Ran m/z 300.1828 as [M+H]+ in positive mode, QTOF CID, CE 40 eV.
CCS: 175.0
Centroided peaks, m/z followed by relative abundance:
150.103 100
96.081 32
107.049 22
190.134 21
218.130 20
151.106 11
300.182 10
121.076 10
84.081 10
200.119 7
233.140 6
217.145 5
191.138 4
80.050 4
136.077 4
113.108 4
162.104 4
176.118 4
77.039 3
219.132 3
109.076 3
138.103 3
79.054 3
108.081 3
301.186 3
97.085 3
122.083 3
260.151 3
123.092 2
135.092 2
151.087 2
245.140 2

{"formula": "C16H21N5O", "smiles": "c1(C2CCN(c3nc(C)nc(C)c3C)C2)nc(C2CC2)no1"}
